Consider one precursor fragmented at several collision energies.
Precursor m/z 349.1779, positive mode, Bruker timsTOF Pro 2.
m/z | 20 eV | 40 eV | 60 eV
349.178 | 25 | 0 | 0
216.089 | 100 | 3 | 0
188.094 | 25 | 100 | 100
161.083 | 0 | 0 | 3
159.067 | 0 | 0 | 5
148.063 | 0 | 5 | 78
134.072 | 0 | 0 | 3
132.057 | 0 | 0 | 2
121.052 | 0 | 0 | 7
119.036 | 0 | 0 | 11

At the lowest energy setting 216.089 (C10H10N5O+) is the base peak; at the highest, 188.094 (C9H10N5+) is.
adduct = [M+H]+
fragments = 216.089 C10H10N5O+; 188.094 C9H10N5+; 148.063 C6H6N5+; 119.036 C5H3N4+
formula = C19H20N6O
smiles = O=C(CNc1ncnc2c1ncn2C1CC1)N1CCCc2ccccc21
